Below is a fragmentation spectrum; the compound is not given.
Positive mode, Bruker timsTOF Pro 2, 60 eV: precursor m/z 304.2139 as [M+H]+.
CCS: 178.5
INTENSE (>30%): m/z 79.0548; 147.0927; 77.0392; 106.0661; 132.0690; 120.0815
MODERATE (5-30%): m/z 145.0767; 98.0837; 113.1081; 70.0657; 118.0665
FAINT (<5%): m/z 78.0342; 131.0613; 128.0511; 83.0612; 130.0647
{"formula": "C16H25N5O", "smiles": "Cc1ncc2c(n1)CCCC2NC(=O)CN1CCN(C)CC1"}
